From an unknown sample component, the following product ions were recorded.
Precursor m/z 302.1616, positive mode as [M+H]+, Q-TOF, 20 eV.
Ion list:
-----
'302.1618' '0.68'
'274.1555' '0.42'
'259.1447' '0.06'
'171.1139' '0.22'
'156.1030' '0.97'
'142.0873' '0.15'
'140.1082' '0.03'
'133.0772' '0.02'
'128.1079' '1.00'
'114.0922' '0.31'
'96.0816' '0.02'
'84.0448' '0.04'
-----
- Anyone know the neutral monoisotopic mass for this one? 301.1539
- What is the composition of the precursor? C15H20N5O2+
- Which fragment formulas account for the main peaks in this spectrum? 156.1030 C8H14NO2+, 142.0873 C7H12NO2+, 128.1079 C7H14NO+, 114.0922 C6H12NO+, 84.0448 C4H6NO+
- Ion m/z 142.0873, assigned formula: C7H12NO2+
- What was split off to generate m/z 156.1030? C7H6N4
- Chemical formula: C15H19N5O2
- What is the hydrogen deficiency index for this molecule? 9
- Detected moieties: amide; benzene ring; morpholine
- SMILES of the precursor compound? CC1CN(C(=O)Cn2nnc(-c3ccccc3)n2)CC(C)O1
- What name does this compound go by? 1-(2,6-dimethylmorpholin-4-yl)-2-(5-phenyl-2H-1,2,3,4-tetrazol-2-yl)ethan-1-one
